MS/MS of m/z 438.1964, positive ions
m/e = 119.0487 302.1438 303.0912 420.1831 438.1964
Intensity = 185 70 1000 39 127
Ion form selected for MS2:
[M+H]+
Exact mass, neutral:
437.1885
Best-fit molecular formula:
C23H27N5O2S
Can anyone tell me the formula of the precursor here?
C23H28N5O2S+
Structure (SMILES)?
CCc1cccc(C)c1NC(=O)CSc1nnc(CNC(=O)c2cccc(C)c2)n1C
Instrument:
Orbitrap ID-X
Collision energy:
NCE 30
